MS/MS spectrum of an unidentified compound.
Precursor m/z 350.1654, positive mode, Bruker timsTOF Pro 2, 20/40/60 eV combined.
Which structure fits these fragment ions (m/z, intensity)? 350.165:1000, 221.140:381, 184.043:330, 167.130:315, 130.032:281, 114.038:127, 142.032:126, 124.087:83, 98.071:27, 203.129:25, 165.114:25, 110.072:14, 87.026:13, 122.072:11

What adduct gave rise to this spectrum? [M+H]+
Candidate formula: C16H23N5O2S
Ring/double-bond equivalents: 8
Substructure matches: amide, aniline nitrogen, piperazine, imidazole, thiazole
Report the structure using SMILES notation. Cc1c(C)sc(=O)n1CCC(=O)N1CCN(c2nccn2C)CC1
